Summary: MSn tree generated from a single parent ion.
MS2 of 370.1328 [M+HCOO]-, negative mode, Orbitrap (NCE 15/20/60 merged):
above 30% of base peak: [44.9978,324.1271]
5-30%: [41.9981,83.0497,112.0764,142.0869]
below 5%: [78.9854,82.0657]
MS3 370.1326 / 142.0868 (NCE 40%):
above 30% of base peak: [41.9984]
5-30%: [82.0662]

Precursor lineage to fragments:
C17H24NO6S-, minus C10H12O4S gives C7H12NO2-
Which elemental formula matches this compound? C16H23NO4S. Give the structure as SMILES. Cc1ccc(CNC(=O)C2(C(C)C)COC2)cc1S(C)(=O)=O.
